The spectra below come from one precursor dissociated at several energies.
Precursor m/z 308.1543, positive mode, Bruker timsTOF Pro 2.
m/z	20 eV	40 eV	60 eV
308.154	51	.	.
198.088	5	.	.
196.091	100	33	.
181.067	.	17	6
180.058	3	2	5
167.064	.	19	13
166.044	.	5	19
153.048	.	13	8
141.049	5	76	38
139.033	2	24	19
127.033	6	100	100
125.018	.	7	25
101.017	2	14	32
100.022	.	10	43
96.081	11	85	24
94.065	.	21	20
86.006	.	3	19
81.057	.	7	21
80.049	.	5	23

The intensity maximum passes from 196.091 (C9H14N3S+) at low energy to 127.033 (C5H7N2S+) at high energy.
- Precursor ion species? [M+H]+
- Main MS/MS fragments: 196.091 C9H14N3S+, 167.064 C8H11N2S+, 166.044 C7H8N3S+, 153.048 C7H9N2S+, 141.049 C6H9N2S+, 139.033 C6H7N2S+, 127.033 C5H7N2S+, 125.018 C5H5N2S+
- Empirical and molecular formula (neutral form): C14H21N5OS
- Title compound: 2-methyl-4-{[5-(propan-2-yl)-1,2,4-oxadiazol-3-yl]methyl}-1-(1,3-thiazol-2-yl)piperazine
- Proposed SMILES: CC(C)c1nc(CN2CCN(c3nccs3)C(C)C2)no1
